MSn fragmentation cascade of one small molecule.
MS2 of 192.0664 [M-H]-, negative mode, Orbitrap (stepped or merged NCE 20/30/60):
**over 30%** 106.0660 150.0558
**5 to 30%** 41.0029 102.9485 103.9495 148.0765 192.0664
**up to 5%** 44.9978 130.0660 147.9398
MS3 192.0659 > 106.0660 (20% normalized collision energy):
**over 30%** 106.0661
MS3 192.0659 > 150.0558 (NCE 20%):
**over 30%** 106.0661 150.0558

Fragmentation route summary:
C10H10NO3- -(C3H2O3)-> C7H8N-
C10H10NO3- -(C2H2O)-> C8H8NO2-
FORMULA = C10H11NO3
SMILES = CC(=O)Nc1c(C)cccc1C(=O)O
NAME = 2-Acetamido-3-methylbenzoic acid
